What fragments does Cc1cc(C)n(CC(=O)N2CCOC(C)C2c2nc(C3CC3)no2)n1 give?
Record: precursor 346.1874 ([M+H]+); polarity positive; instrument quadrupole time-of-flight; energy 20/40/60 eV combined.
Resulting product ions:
strong (>30%): [109.077 [C6H9N2+] 346.188]
medium (5-30%): [112.076 [C6H10NO+] 125.016 137.072 [C7H9N2O+] 155.026 236.140]
weak (<5%): [68.050 [C4H6N+] 79.055 82.066 [C5H8N+] 98.061 [C5H8NO+] 100.077 [C5H10NO+] 155.082 [C7H11N2O2+] 238.100]
